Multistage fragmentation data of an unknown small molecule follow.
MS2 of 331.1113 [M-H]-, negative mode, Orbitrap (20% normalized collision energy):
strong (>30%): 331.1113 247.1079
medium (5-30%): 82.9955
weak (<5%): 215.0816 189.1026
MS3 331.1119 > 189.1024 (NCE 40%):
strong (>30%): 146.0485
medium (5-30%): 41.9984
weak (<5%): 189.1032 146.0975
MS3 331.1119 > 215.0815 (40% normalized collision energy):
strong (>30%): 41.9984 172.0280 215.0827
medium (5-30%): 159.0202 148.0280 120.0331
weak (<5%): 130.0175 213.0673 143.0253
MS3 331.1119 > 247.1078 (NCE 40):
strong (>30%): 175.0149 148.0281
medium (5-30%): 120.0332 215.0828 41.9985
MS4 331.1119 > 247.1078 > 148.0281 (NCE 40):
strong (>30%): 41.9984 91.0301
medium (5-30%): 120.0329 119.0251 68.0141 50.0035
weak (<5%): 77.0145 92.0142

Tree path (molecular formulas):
C17H19N2O3S- -(C6H6O2S)-> C11H13N2O-
C17H19N2O3S- -(C5H8OS)-> C12H11N2O2-
C17H19N2O3S- -(C4H4S)-> C13H15N2O3-
Q: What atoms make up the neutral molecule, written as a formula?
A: C17H20N2O3S
Q: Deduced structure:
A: CCCCC(=O)Nc1ccc(NC(=O)c2cccs2)cc1OC
